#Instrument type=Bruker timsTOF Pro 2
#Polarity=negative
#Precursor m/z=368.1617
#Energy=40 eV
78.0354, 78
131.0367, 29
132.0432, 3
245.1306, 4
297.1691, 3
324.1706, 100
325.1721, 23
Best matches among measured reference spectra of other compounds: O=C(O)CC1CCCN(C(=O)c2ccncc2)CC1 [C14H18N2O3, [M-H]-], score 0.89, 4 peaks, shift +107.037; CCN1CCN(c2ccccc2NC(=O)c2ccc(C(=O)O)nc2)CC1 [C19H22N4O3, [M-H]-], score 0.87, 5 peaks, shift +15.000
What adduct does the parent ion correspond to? [M-H]-
What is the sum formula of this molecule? C20H23N3O4
Inferred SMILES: CC1CN(Cc2ccccc2NC(=O)c2ccc(C(=O)O)nc2)CC(C)O1
